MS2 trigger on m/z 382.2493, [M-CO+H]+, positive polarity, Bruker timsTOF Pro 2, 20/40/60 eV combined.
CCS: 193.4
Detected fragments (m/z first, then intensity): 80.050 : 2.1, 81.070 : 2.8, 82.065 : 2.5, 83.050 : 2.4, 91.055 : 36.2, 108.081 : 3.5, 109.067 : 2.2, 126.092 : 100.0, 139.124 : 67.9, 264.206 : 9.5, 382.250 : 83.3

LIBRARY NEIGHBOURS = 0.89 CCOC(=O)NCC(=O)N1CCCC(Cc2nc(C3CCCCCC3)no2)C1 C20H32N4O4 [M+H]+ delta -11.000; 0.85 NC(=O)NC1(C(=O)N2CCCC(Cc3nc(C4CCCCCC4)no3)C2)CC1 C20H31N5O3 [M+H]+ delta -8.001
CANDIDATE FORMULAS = C24H31N3O3 (+1.0 ppm), C18H37Cl2N5O (-1.4 ppm), C22H36NO4P (-3.1 ppm), C20H27N9O (+7.5 ppm), C19H37ClFN3OS (+9.6 ppm); 54 CHNOPSFCl formulas within 10 ppm
FORMULA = C24H31N3O3
GROUPS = amide, benzene ring, piperidine
SMILES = O=C(C1COc2ccccc21)N1CCCC(Cc2nc(C3CCCCCC3)no2)C1
